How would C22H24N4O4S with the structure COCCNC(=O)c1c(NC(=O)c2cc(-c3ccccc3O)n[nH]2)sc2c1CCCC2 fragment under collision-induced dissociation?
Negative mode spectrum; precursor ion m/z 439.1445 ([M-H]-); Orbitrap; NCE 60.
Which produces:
{"mz_values": [118.0288, 152.0527, 159.0551, 176.0398, 178.0319, 184.0501, 191.0810, 260.1022, 363.0895],
 "intensity_values": [100.0, 2.0, 10.7, 2.2, 2.2, 11.9, 2.4, 3.3, 2.3]}
